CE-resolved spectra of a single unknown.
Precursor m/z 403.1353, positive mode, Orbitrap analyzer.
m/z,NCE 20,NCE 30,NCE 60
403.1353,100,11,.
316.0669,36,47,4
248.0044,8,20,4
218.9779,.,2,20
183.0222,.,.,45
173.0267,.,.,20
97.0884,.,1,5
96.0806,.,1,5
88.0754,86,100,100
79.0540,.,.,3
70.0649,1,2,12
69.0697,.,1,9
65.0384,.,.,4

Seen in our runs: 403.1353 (C17H27N2O5S2+) tops the low-energy scan, 88.0754 (C4H10NO+) tops the high-energy scan.
ADDUCT	[M+H]+
FORMULA	C17H26N2O5S2
SMILES	CC1(N2CCOCC2)CCN(S(=O)(=O)c2cccc(S(C)(=O)=O)c2)CC1
